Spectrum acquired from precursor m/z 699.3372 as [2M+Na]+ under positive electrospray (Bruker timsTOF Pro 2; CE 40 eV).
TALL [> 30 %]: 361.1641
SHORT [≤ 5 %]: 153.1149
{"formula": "C19H22N4O2", "smiles": "Cc1nnc(CNC(=O)C2CC23CCOc2ccccc23)n1C1CC1"}
